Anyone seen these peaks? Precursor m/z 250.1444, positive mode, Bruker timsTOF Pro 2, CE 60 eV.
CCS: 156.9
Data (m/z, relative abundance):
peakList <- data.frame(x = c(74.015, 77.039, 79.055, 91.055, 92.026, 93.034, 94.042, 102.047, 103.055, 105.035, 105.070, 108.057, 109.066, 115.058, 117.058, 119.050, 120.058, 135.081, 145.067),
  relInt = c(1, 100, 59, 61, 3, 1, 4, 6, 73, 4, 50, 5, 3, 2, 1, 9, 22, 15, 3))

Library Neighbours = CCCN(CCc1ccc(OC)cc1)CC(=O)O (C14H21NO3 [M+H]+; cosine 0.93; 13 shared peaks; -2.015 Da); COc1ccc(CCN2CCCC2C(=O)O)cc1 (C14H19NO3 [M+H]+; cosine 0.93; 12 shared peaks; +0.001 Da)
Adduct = [M+H]+
Formula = C14H19NO3
Diagnostic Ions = 91.055 = benzyl/tropylium; 77.039 = phenyl
Smiles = COc1cccc(CCNC(=O)C2CCOC2)c1
